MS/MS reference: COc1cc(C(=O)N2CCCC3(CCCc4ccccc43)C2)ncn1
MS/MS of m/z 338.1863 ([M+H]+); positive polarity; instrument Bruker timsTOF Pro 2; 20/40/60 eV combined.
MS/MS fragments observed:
>30%: 338.1885
5-30%: 91.0549,109.0403,115.0548,117.0704,128.0625,129.0702,131.0860,137.0352,143.0860,166.0618,185.1330
Collision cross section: 175.5
